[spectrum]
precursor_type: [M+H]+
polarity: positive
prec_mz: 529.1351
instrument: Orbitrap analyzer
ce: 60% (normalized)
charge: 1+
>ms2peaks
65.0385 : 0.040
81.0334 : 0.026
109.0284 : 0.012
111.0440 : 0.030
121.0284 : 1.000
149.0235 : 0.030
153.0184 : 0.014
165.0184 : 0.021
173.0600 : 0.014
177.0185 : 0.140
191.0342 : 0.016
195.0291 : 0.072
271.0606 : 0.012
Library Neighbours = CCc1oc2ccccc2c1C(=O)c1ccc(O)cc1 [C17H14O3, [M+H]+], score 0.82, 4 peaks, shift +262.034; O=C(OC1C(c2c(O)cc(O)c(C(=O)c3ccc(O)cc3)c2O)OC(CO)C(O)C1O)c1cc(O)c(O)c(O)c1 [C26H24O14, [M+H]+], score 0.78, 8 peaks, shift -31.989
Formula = C26H24O12
Class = Organic oxygen compounds > Organooxygen compounds > Carbohydrates and carbohydrate conjugates
Groups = ester, ketone, phenol, alcohol, benzene ring
Smiles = O1C(CO)C(O)C(O)C(OC(=O)c2ccc(O)cc2)C1c1c(O)cc(O)c(C(=O)c2ccc(O)cc2)c1O
